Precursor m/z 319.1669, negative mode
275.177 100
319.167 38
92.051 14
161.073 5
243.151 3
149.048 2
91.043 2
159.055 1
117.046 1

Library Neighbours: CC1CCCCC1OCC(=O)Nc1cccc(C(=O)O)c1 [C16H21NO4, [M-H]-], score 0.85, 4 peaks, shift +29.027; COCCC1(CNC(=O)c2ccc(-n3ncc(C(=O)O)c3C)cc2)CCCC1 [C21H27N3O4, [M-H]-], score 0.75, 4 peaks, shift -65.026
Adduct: [M-H]-
Formula: C17H24N2O4
Fragments: 275.177 C16H23N2O2-, 161.073 C9H9N2O-, 92.051 C6H6N-
Groups: carboxylic acid; amide; methoxy; pyridine; pyrrolidine
Smiles: CCCC1(COC)CCCN1C(=O)c1cc(C(=O)O)cnc1C
Instrument: Bruker timsTOF Pro 2
Collision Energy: stepped 20/40/60 eV
Ccs: 185.2
